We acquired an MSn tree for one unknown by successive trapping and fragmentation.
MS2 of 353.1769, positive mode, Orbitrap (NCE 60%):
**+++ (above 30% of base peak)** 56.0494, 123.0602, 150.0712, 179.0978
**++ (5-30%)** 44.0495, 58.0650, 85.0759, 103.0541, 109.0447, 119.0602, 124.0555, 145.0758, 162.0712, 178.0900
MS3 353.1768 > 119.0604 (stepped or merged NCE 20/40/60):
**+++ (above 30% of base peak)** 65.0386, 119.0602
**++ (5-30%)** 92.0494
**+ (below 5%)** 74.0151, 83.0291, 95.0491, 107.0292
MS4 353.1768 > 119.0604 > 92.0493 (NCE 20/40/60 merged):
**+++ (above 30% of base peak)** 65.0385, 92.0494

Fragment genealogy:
C20H22FN4O+ -(C13H15FN2O)-> C7H7N2+ -(CHN)-> C6H6N+
Adduct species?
[M+H]+
Identify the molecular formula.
C20H21FN4O
2D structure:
CC(C(=O)N1CCNC(c2cccc(F)c2)C1)n1cnc2ccccc21
